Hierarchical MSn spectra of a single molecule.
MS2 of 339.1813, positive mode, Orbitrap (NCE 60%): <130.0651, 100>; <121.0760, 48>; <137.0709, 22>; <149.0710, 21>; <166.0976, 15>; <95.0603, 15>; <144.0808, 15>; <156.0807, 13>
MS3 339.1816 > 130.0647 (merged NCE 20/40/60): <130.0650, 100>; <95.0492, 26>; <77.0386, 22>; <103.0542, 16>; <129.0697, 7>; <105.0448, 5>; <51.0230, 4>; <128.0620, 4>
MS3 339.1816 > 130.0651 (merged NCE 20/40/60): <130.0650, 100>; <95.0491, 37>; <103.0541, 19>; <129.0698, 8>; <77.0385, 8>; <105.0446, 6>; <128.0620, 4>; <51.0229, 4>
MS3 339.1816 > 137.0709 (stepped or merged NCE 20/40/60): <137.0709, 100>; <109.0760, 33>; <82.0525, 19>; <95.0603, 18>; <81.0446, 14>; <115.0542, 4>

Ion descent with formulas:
C19H23N4O2+ -(C10H15N3O2)-> C9H8N+
C19H23N4O2+ -(C10H15N3O2)-> C9H8N+
C19H23N4O2+ -(C12H14N2O)-> C7H9N2O+
Adduct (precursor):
[M+H]+
Molecular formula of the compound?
C19H22N4O2
Inferred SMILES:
O=C(NC(CO)Cc1c[nH]c2ccccc12)C1CCc2nccn2C1
